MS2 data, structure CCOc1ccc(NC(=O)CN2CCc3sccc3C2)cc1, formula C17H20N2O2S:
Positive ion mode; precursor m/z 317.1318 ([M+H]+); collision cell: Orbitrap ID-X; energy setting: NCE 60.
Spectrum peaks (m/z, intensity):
150.0913	100	C9H12NO+
152.0527	35	C8H10NS+
122.0599	18	C7H8NO+
42.0338	12	C2H4N+
123.0261	7	C7H7S+
138.0912	6	C8H12NO+
111.0261	2	C6H7S+
